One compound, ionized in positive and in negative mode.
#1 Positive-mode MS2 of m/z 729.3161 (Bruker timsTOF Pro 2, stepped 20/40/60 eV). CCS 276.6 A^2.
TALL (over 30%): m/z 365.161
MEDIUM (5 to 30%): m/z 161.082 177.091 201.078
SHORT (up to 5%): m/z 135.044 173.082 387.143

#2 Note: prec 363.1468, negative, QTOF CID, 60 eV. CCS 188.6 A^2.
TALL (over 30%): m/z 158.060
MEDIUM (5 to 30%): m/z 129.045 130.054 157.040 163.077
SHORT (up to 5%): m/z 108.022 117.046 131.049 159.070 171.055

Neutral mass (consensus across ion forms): 364.1544 from 729.3161 as [2M+H]+; 364.1541 from 363.1468 as [M-H]-
Q: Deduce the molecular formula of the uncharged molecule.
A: C20H20N4O3
Q: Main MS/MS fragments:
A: from the [2M+H]+ precursor, 365.161 C20H21N4O3+, 201.078 C10H9N4O+, 177.091 C11H13O2+, 161.082 C8H9N4+, 135.044 C8H7O2+
Q: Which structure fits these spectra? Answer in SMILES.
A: CC1(C)Cc2cccc(OCC(=O)Nc3ccc(-c4nnc[nH]4)cc3)c2O1
